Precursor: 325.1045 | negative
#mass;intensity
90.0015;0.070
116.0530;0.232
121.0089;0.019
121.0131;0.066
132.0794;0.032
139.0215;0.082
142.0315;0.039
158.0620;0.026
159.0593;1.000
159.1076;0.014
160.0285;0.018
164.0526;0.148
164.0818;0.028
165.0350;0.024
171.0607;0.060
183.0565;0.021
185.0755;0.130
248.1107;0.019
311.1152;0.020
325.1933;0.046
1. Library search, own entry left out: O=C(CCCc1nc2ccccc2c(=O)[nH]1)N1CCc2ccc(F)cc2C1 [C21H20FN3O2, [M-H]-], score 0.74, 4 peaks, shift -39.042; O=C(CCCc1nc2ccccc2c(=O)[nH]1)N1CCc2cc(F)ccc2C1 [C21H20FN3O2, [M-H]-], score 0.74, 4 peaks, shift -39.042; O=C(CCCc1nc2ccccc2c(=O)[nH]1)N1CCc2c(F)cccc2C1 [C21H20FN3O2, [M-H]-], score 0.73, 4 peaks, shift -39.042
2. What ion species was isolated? [M-H]-
3. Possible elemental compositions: C15H22N2O2S2 (-1.5 ppm), C17H17F3O3 (-3.7 ppm), C15H16F6O (+3.8 ppm), C12H20F6OS (-6.5 ppm); 63 CHNOPSFCl formulas within 10 ppm
4. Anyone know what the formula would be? C15H22N2O2S2
5. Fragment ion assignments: 164.0526 C9H10NS-, 159.0593 C6H11N2OS-, 116.0530 C5H10NS-
6. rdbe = 6
7. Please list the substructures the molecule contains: urea, thioether, benzene ring
8. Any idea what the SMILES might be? O=C(NCCS(=O)Cc1ccccc1)NC1CCCSC1
9. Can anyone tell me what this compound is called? 3-(2-phenylmethanesulfinylethyl)-1-(thian-3-yl)urea
10. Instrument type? Bruker timsTOF Pro 2
11. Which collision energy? 20 eV
12. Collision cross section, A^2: 180.4
